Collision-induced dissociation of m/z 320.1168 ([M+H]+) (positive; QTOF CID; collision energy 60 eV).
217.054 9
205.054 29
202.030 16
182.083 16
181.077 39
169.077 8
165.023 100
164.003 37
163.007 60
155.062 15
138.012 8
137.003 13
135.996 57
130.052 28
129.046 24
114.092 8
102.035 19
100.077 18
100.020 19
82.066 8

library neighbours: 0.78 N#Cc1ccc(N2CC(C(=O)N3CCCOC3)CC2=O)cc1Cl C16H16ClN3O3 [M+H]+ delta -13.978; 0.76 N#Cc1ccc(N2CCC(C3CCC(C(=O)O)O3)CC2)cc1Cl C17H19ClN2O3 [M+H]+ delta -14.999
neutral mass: 319.1088
formula: C16H18ClN3O2
diagnostic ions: 100.077 = methylene-morpholinium
groups: amide, aniline nitrogen, nitrile, benzene ring, piperidine, morpholine, aryl chloride
smiles: CC(=O)N1CCOC2CCN(c3ccc(C#N)c(Cl)c3)CC21
